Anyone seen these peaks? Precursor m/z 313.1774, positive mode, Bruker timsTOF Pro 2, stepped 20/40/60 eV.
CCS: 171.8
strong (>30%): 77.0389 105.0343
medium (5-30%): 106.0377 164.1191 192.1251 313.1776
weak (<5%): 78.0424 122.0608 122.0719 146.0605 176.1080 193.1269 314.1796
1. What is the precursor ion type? [M+H]+
2. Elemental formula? C16H20N6O
3. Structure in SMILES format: c1cccc(C(=O)NC(c2nnn(CCCC#N)n2)C(C)C)c1
